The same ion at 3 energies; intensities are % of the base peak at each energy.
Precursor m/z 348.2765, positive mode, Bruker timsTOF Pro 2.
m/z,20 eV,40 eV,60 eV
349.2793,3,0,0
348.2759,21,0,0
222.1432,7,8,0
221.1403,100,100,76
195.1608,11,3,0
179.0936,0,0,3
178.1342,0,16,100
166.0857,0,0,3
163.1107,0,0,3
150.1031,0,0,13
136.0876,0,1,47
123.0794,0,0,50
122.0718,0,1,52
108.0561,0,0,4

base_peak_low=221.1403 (C11H17N4O+); base_peak_high=178.1342 (C10H16N3+)
adduct	[M+H]+
fragments	221.1403 C11H17N4O+, 195.1608 C10H19N4+, 178.1342 C10H16N3+, 150.1031 C8H12N3+, 136.0876 C7H10N3+, 123.0794 C8H11O+, 122.0718 C6H8N3+
formula	C19H33N5O
smiles	CC1CCCC(NC(=O)NCCCc2nnc3n2CCCCC3)CC1
